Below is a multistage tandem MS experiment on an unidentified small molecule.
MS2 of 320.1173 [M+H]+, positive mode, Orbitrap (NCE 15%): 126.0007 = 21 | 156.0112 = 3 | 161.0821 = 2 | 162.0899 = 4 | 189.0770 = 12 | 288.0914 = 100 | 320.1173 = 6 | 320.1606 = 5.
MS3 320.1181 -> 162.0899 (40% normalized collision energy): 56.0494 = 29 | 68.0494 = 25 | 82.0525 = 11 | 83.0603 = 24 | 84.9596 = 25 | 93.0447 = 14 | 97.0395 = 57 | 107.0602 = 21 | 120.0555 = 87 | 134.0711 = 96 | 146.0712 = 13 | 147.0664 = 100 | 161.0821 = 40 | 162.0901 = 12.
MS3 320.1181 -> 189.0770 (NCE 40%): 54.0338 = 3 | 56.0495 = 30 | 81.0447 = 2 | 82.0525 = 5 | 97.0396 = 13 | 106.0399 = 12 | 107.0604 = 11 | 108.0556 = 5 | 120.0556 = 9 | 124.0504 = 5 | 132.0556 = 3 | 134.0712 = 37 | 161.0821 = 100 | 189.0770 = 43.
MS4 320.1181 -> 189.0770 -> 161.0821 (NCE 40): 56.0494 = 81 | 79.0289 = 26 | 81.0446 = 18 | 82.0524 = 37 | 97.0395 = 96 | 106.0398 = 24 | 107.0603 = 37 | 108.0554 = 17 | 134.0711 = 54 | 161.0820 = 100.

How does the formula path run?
C14H18N5O2S+ -(C6H8NO2S)-> C8H10N4+
C14H18N5O2S+ -(C5H9NOS)-> C9H9N4O+ -(CO)-> C8H9N4+
1. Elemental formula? C14H17N5O2S
2. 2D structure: n1ccncc1N1CCN(C(=O)c2scnc2COC)CC1
